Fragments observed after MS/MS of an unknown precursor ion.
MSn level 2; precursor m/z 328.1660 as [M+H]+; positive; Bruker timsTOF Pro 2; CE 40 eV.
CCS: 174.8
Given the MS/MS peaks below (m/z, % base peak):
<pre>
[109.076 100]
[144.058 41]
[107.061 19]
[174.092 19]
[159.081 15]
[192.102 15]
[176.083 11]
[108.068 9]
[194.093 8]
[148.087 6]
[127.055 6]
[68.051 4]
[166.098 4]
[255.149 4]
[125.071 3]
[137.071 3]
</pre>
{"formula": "C18H21N3O3", "smiles": "COc1cccc(C2CC(O)CN2C(=O)c2cc(C)nc(C)n2)c1", "name": "1-(2,6-dimethylpyrimidine-4-carbonyl)-5-(3-methoxyphenyl)pyrrolidin-3-ol"}
